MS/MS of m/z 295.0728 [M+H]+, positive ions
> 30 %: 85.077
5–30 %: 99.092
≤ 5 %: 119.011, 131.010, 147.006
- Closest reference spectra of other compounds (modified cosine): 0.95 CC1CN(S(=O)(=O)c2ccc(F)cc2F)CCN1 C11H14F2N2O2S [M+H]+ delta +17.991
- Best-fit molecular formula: C11H13F3N2O2S
- Identify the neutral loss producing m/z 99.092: C6H3F3O2S
- Propose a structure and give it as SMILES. CC1CN(S(=O)(=O)c2c(F)cc(F)cc2F)CCN1
- Which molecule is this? 3-methyl-1-(2,4,6-trifluorobenzenesulfonyl)piperazine
- Instrument: Bruker timsTOF Pro 2
- Collision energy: 60 eV
- CCS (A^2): 158.3
